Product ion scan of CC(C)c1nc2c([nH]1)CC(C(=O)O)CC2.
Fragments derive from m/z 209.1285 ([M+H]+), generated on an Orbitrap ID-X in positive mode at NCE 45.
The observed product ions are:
+++ (> 30 %)	209.128 [C11H17N2O2+] / 163.123 [C10H15N2+] / 94.065 [C6H8N+] / 137.107 [C8H13N2+] / 194.105 [C10H14N2O2+]
++ (5–30 %)	121.076 [C7H9N2+] / 167.082 [C8H11N2O2+] / 193.097 [C10H13N2O2+] / 141.066 / 67.054 [C5H7+] / 69.045 / 69.070 / 79.054 / 97.076 / 140.071
